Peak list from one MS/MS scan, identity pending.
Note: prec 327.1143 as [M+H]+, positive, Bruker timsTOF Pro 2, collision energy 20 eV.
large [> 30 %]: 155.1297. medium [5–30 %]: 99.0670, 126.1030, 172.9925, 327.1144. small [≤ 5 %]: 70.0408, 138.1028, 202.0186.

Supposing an [M+H]+ ion, M works out to 327.1143 - 1.0073 = 326.1070 Da.
Taking C15H20Cl2N4 from the 64 candidates at 10 ppm (+1.6 ppm error, RDBE 7).
Assign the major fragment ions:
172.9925 C8H7Cl2+, loss of C7H14N4
155.1297 C7H15N4+, loss of C8H6Cl2
138.1028 C7H12N3+, loss of C8H9Cl2N
126.1030 C6H12N3+, loss of C9H9Cl2N
99.0670 C3H7N4+, loss of C12H14Cl2
Annotated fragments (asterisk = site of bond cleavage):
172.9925 *C(C)c1ccc(Cl)cc1Cl
155.1297 *NCc1ncnn1CC(C)C
138.1028 *Cc1ncnn1CC(C)C
126.1030 *c1ncnn1CC(C)C
Result: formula C15H20Cl2N4, SMILES CC(C)Cn1ncnc1CNC(C)c1ccc(Cl)cc1Cl
